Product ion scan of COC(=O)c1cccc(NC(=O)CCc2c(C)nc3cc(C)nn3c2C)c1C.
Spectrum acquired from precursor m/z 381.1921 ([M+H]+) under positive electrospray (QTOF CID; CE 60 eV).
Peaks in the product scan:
81.045 | 7 / 92.050 | 7 / 94.065 | 7 / 106.066 | 14 /
122.073 | 6 / 133.076 | 20 / 147.091 | 13 / 159.080 | 9 /
160.087 | 11 / 174.103 | 100
Ion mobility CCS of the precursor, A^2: 183.3
